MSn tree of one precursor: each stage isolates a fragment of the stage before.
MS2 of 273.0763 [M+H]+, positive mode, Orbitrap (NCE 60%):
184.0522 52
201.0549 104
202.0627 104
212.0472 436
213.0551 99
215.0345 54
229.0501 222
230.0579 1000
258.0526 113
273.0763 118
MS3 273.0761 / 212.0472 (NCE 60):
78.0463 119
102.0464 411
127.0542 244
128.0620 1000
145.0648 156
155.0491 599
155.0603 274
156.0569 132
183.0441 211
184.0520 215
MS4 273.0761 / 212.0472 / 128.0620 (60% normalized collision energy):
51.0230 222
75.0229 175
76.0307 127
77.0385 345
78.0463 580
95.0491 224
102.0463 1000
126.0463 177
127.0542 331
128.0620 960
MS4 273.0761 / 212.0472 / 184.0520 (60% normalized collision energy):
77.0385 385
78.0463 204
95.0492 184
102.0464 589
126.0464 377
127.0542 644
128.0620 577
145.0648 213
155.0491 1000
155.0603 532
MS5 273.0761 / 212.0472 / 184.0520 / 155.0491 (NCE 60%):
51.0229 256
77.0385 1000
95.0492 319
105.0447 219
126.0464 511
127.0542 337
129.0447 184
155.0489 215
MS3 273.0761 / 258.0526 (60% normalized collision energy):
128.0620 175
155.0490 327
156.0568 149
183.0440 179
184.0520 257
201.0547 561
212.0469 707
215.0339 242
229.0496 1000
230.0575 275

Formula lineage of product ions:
C15H13O5+, minus C2H5O2 gives C13H8O3+, minus CO gives C12H8O2+, minus CHO gives C11H7O+
C15H13O5+, minus CH3 gives C14H10O5+
- What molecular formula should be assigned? C15H12O5
- Natural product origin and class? Polyketides / Xanthones
- Proposed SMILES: c1c(OC)cc(O)c2c(=O)c3c(C)cc(O)cc3oc12
- What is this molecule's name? Griseoxanthone C
